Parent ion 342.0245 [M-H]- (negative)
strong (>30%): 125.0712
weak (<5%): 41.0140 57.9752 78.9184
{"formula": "C14H15Cl2N3OS", "smiles": "CCCCC(=O)Nc1nnc(Cc2ccc(Cl)cc2Cl)s1", "instrument": "Orbitrap ID-X", "collision_energy": "NCE 60"}
